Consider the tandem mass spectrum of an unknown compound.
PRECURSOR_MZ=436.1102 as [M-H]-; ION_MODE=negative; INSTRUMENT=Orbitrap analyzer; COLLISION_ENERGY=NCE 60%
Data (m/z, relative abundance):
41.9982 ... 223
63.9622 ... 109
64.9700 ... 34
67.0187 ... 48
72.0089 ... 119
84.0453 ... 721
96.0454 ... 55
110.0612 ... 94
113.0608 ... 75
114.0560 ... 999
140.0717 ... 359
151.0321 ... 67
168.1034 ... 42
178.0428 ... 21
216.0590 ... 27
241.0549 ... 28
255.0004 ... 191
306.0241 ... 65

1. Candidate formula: C20H24ClN3O4S
2. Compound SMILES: C1(C)=C(c2cccc(Cl)c2)S(=O)(=O)N=C1N1CCC(NC(=O)C2CCCO2)CC1
3. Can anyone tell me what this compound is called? N-{1-[5-(3-CHLOROPHENYL)-4-METHYL-1,1-DIOXIDO-3-ISOTHIAZOLYL]-4-PIPERIDINYL}TETRAHYDRO-2-FURANCARBOXAMIDE
